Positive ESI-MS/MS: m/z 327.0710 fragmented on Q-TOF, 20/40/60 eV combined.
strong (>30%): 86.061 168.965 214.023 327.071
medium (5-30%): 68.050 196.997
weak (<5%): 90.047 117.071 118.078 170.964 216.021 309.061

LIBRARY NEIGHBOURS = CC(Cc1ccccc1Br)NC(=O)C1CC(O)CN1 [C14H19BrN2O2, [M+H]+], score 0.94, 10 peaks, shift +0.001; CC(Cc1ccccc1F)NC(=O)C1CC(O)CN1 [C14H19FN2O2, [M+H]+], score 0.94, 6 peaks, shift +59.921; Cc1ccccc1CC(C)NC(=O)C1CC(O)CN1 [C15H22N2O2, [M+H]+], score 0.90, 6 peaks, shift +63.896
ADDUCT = [M+H]+
FORMULA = C14H19BrN2O2
PRECURSOR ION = C14H20BrN2O2+
SMILES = CC(Cc1cccc(Br)c1)NC(=O)C1CC(O)CN1
